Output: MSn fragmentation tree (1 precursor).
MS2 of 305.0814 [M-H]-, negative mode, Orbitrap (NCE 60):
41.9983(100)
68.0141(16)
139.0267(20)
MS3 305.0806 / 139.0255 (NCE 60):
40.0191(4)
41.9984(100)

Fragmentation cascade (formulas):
C14H14ClN4O2-, minus C10H11Cl gives C4H3N4O2-
FORMULA: C14H15ClN4O2
SMILES: O=C(NCc1n[nH]c(=O)[nH]1)C1(c2cccc(Cl)c2)CCC1
